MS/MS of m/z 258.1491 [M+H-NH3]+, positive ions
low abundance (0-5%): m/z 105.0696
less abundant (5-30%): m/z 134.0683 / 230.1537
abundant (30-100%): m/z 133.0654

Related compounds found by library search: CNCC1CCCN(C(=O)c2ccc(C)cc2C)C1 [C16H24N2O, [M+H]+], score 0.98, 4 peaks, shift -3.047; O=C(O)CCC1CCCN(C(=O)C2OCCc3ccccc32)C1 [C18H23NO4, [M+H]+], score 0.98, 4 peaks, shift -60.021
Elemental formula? C16H22N2O2
Identify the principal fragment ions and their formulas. 230.1537 C15H20NO+; 133.0654 C9H9O+
Deduced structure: c1cccc(CC)c1C(=O)NC1(C(N)=O)CCCCC1
Which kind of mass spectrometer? Bruker timsTOF Pro 2
CE: 20 eV
Collision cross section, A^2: 158.4
